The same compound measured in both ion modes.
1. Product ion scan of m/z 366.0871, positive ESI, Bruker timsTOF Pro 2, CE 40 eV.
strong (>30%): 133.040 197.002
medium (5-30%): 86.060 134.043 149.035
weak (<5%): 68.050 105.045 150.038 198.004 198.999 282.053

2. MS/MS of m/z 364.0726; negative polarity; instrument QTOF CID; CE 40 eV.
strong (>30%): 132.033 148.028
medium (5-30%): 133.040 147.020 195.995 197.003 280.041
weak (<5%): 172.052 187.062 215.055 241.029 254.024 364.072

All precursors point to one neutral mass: 365.0798 from 366.0871 as [M+H]+; 365.0799 from 364.0726 as [M-H]-.
Empirical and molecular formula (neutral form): C14H15N5O5S. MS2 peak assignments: from the [M+H]+ precursor, 197.002 C7H5N2O3S+, 149.035 C7H5N2O2+, 133.040 C7H5N2O+, 105.045 C6H5N2+, 86.060 C4H8NO+. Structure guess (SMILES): Cc1noc(C2CC(O)CN2S(=O)(=O)c2ccc3[nH]c(=O)[nH]c3c2)n1.
